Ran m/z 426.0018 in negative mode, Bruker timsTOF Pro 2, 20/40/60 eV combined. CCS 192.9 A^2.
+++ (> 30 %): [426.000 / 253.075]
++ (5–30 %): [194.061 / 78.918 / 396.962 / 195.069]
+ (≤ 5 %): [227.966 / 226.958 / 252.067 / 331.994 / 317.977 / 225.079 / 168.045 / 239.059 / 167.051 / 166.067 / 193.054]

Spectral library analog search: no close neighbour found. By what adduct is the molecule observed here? [M-H]-. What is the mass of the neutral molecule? 427.0089. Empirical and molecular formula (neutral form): C17H18BrNO5S. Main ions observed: 396.962 C15H12BrNO5S-, 227.966 C8H7BrNO2-, 78.918 Br-. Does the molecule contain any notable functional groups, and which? ester; methoxy; aniline nitrogen; sulfonamide; benzene ring; aryl bromide. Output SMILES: c1c(OCC)ccc(S(=O)(=O)Nc2ccc(C(=O)OC)cc2Br)c1C.
